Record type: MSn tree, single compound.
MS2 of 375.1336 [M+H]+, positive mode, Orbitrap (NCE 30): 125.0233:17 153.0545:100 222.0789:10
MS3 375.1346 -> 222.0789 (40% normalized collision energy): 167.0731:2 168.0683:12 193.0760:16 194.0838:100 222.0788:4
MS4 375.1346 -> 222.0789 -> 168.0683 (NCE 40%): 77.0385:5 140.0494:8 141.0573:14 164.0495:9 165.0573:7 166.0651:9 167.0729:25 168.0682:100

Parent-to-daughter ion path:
C22H19N2O4+ -(C8H9O3)-> C14H10N2O+ -(C3H2O)-> C11H8N2+
Formula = C22H18N2O4
Smiles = CCOC(=O)c1ccc(COc2ccc(-c3cnc4ccccc4n3)cc2)o1
